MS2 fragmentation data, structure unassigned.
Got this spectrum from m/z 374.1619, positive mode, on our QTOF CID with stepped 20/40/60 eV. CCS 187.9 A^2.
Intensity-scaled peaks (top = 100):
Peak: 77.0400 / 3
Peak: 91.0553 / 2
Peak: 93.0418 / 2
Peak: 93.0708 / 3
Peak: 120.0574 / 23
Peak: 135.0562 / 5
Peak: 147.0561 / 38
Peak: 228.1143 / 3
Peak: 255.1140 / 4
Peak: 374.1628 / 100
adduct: [M+H]+
neutral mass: 373.1539
precursor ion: C21H20N5O2+
fragments: 147.0561 C8H7N2O+; 135.0562 C7H7N2O+; 120.0574 C6H6N3+; 77.0400 C6H5+
diagnostic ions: 77.0400 = phenyl
formula: C21H19N5O2
rdbe: 15
groups: benzene ring, pyridine, piperidine
smiles: c1cncc(-c2noc(C3CC34CCN(c3nc5ccccc5o3)CC4)n2)c1
